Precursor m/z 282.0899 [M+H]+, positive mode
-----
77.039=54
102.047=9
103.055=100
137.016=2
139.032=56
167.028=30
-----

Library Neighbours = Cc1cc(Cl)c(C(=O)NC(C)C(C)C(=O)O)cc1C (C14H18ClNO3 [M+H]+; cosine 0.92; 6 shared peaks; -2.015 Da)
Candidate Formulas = C15H11F4N (-0.5 ppm), C14H16ClNO3 (+2.7 ppm), C13H16NO4P (+3.3 ppm), C10H14F3N3OS (+5.9 ppm); 35 CHNOPSFCl formulas within 10 ppm
Formula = C14H16ClNO3
Smiles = Cc1cc(Cl)c(C(=O)NC2CC(C(=O)O)C2)cc1C
Instrument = Bruker timsTOF Pro 2
Collision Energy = 60 eV
